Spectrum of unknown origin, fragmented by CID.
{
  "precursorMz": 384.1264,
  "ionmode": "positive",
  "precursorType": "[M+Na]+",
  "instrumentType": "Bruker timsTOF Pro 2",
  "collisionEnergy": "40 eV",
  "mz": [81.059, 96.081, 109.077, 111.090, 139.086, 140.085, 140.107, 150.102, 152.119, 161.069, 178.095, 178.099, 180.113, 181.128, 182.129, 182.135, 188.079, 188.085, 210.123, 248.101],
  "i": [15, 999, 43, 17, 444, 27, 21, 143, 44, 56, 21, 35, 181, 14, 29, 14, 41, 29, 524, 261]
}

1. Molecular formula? C14H18F3N5O3
2. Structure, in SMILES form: COCc1noc(CN2CCCCC2c2nnc(CC(F)(F)F)o2)n1
